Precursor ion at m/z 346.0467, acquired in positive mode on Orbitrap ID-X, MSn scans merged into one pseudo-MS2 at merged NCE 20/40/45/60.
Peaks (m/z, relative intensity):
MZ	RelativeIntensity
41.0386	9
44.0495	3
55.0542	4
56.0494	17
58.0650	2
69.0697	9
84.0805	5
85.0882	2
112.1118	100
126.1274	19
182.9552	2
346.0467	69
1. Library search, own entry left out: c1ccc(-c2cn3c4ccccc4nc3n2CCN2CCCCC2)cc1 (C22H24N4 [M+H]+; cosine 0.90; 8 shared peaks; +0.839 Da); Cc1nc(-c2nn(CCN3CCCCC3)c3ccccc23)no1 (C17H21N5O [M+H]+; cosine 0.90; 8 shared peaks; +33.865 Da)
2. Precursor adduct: [M+H]+
3. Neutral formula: C14H20BrNO2S
4. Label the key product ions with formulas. 126.1274 C8H16N+, 112.1118 C7H14N+, 84.0805 C5H10N+, 69.0697 C5H9+, 56.0494 C3H6N+, 55.0542 C4H7+, 44.0495 C2H6N+, 41.0386 C3H5+
5. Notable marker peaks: 84.0805 = tetrahydropyridinium (piperidine type)
6. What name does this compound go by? 4-bromophenyl 2-(1-piperidinyl)propyl sulfone
7. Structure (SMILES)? CC(CS(=O)(=O)c1ccc(Br)cc1)N1CCCCC1
